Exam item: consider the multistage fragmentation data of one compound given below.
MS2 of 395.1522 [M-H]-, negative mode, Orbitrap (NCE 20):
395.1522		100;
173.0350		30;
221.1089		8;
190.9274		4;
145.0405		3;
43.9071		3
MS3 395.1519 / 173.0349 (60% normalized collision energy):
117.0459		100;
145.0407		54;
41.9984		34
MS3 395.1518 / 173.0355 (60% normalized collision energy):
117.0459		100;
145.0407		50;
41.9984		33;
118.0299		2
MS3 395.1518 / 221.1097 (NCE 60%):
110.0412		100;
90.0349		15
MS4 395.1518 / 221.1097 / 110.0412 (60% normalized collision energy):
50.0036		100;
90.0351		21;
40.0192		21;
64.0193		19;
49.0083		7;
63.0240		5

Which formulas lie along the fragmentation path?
C21H20FN4O3-, minus C12H15FN2O gives C9H5N2O2-
C21H20FN4O3-, minus C12H15FN2O gives C9H5N2O2-
C21H20FN4O3-, minus C9H6N2O2 gives C12H14FN2O-, minus C6H9NO gives C6H5FN-
Predicted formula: C21H21FN4O3
Translate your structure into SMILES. O=C(Nc1cccc(F)c1)C1CCN(C(=O)Cn2c(=O)[nH]c3ccccc32)CC1
